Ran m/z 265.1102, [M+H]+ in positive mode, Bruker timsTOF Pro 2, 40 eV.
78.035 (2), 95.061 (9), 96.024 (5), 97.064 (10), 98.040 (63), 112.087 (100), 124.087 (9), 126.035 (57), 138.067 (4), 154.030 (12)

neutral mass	264.1023
candidate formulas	C9H14F2N4O3 (-1.8 ppm), C12H13FN4O2 (+2.5 ppm), C7H16N6O3S (+9.3 ppm); 20 CHNOPSFCl formulas within 10 ppm
formula	C12H13FN4O2
fragments	154.030 C7H5FNO2+, 126.035 C6H5FNO+, 124.087 C6H10N3+, 112.087 C5H10N3+, 98.040 C5H5FN+
smiles	C(=O)(Cn1cc(F)ccc1=O)Nc1cc(C)nn1C
name	N-(1,3-dimethyl-1H-pyrazol-5-yl)-2-(5-fluoro-2-oxo-1,2-dihydropyridin-1-yl)acetamide
